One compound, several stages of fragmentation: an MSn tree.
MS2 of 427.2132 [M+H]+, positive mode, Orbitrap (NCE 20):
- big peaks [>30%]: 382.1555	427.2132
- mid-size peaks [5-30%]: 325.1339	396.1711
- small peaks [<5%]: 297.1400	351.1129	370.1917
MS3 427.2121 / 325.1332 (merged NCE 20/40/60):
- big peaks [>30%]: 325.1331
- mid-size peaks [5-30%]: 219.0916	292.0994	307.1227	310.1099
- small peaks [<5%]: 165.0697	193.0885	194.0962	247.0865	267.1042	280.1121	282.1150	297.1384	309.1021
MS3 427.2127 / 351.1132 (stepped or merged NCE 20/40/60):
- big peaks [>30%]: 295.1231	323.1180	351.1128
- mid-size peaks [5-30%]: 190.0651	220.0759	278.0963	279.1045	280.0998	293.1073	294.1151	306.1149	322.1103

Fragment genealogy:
C26H27N4O2+, minus C4H10N2O gives C22H17N2O+
C26H27N4O2+, minus C3H12N2 gives C23H15N2O2+
Formula	C26H26N4O2
Class	Indoles and derivatives / Indolecarboxylic acids and derivatives
Smiles	CNC(=O)c1ccc2c(C(=Nc3cccc(CN(C)C)c3)c3ccccc3)c(O)[nH]c2c1
Name	MEK inhibitor
